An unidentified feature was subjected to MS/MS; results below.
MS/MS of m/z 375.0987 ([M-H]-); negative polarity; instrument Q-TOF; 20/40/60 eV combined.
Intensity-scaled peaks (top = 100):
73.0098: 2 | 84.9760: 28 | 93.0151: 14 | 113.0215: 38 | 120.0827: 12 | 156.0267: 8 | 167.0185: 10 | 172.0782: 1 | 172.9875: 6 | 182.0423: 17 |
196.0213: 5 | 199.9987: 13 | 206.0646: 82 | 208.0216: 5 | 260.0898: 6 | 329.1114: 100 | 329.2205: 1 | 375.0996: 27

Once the [M-H]- adduct is accounted for, M = 375.0987 + 1.0073 = 376.1060 Da.
140 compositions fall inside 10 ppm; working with C19H18F2N2O2S (+0.7 ppm; RDBE 11).
Working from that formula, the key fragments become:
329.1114 C18H15F2N2O2-, loss of CH2S
206.0646 C11H12NOS-, loss of C8H5F2NO
199.9987 C8H4F2NOS-, loss of C11H13NO
182.0423 C9H6F2NO-, loss of C10H11NOS
156.0267 C7H4F2NO-, loss of C12H13NOS
113.0215 C6H3F2-, loss of C13H14N2O2S
93.0151 C6H2F-, loss of C13H15FN2O2S
Pieces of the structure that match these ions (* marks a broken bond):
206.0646 *SCC(*)C(=O)Nc1ccc(C)cc1C
199.9987 *SCN(*)C(=O)c1cc(F)cc(F)c1
156.0267 *N(*)C(=O)c1cc(F)cc(F)c1
113.0215 *c1cc(F)cc(F)c1
With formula C19H18F2N2O2S, the structure that explains the spectrum is Cc1ccc(NC(=O)C2CSCN2C(=O)c2cc(F)cc(F)c2)c(C)c1.
